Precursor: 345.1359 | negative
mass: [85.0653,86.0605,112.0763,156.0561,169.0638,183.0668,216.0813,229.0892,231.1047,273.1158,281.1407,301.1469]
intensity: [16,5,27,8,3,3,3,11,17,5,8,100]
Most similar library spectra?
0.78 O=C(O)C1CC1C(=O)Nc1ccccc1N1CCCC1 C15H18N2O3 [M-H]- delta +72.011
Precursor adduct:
[M-H]-
Which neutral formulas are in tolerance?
C12H28ClFN4S2 (+1.1 ppm), C13H28Cl2N2O4 (+1.6 ppm), C17H19FN4O3 (-2.7 ppm); 36 CHNOPSFCl formulas within 5 ppm
Identify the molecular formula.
C17H19FN4O3
Peak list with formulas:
301.1469 C16H18FN4O-; 281.1407 C16H17N4O-; 273.1158 C14H14FN4O-; 231.1047 C12H12FN4-; 229.0892 C12H10FN4-; 156.0561 C9H6N3-; 112.0763 C6H10NO-; 86.0605 C4H8NO-
Putative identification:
3-{3-[(2-fluorophenyl)methyl]-5H,6H,7H,8H-[1,2,4]triazolo[4,3-a]pyrazin-7-yl}-2,2-dimethyl-3-oxopropanoic acid
Structure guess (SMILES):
CC(C)(C(=O)O)C(=O)N1CCn2c(Cc3ccccc3F)nnc2C1
Instrument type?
Orbitrap ID-X
Collision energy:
stepped or merged NCE 15/20/60
